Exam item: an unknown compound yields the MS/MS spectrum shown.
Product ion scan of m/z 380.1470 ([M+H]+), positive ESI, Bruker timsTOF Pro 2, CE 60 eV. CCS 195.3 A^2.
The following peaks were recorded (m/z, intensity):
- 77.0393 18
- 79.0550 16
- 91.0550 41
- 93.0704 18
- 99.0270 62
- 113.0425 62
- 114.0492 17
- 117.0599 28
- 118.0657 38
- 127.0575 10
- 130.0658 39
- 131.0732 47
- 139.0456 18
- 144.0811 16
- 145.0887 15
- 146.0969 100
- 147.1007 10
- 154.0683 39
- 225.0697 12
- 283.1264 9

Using [M+H]+, the arithmetic 380.1470 - 1.0073 gives 379.1397 Da for M.
Taking C18H25N3O2S2 from the 103 candidates at 10 ppm (+2.4 ppm error, RDBE 8).
Product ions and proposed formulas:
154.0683 C8H12NS+, loss of C10H14N2O2S
146.0969 C10H12N+, loss of C8H14N2O2S2
131.0732 C9H9N+, loss of C9H17N2O2S2
130.0658 C9H8N+, loss of C9H18N2O2S2
118.0657 C8H8N+, loss of C10H18N2O2S2
91.0550 C7H7+, loss of C11H19N3O2S2; benzyl/tropylium
77.0393 C6H5+, loss of C12H21N3O2S2; phenyl
Putative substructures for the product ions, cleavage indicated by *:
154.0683 *Cc1nc(C(C)(C)C)cs1
146.0969 *c1ccc2c(c1)N(C)CCC2
131.0732 *c1ccc2c(c1)N(*)CCC2
130.0658 *c1ccc2c(c1)N(*)CCC2
Note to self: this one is CN1CCCc2ccc(S(=O)(=O)NCc3nc(C(C)(C)C)cs3)cc21, C18H25N3O2S2.
